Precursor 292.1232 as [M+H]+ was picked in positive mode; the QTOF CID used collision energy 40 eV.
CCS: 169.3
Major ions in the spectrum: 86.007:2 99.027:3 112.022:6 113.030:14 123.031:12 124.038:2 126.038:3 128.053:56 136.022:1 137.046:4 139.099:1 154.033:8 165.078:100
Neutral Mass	291.1154
Precursor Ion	C13H18N5OS+
Fragments	165.078 C7H9N4O+, 154.033 C7H8NOS+, 128.053 C6H10NS+, 123.031 C4H3N4O+, 113.030 C5H7NS+
Formula	C13H17N5OS
Rdbe	8
Smiles	O=C(Nc1nnc2n1CCCC2)c1scnc1C(C)C
